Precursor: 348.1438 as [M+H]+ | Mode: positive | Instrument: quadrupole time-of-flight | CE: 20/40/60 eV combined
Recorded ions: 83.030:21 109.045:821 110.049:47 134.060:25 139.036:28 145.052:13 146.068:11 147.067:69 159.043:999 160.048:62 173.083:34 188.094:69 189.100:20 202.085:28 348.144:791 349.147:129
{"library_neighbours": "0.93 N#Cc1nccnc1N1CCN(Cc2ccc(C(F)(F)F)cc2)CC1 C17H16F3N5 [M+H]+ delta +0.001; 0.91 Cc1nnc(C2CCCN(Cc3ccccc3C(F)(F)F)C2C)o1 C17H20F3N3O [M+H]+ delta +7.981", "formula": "C17H16F3N5", "name": "3-[4-(2,2,2-trifluoro-1-phenylethyl)piperazin-1-yl]pyrazine-2-carbonitrile", "smiles": "N#Cc1nccnc1N1CCN(C(c2ccccc2)C(F)(F)F)CC1"}
